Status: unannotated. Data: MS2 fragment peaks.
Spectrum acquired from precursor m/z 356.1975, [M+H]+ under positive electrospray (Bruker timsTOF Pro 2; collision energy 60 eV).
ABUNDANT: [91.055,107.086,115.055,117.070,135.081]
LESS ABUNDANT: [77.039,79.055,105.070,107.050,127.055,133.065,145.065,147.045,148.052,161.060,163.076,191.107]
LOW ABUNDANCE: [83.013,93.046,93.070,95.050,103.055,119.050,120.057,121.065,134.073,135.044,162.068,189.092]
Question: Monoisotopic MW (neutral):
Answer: 355.1896
Question: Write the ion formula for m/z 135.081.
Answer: C9H11O+
Question: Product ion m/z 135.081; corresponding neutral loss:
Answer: C11H15N3O2
Question: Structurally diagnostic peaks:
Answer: 91.055 = benzyl/tropylium
Question: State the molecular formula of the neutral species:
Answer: C20H25N3O3
Question: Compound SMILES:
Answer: CCOc1cc(CNc2ccnc(C(=O)N(C)C)c2)c2c(c1)CC(C)O2
